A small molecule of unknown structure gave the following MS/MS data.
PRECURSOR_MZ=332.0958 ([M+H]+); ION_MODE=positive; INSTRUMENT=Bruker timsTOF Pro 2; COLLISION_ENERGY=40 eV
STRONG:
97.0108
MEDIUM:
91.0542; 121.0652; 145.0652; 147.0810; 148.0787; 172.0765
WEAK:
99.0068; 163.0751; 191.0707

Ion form [M+H]+; neutral M computed as 332.0958 - 1.0073 = 331.0885.
formula_candidates=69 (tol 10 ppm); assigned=C17H17NO4S; error=+2.1 ppm; rdbe=10
Reading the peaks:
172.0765 C11H10NO+, loss of C6H8O3S
147.0810 C10H11O+, loss of C7H7NO3S
145.0652 C10H9O+, loss of C7H9NO3S
121.0652 C8H9O+, loss of C9H9NO3S
99.0068 C4H3O3+, loss of C13H15NOS
97.0108 C5H5S+, loss of C12H13NO4
91.0542 C7H7+, loss of C10H11NO4S; benzyl/tropylium
So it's C1(c2ccc(OC)cc2)C(C(=O)O)CC(=O)N1Cc1ccsc1, which fits C17H17NO4S.
A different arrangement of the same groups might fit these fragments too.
